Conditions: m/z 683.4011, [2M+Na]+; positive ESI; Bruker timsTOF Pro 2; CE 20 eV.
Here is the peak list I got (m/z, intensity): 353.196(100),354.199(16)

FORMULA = C18H26N4O2
PRECURSOR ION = C36H52N8NaO4+
FRAGMENTS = 353.196 C18H26N4NaO2+
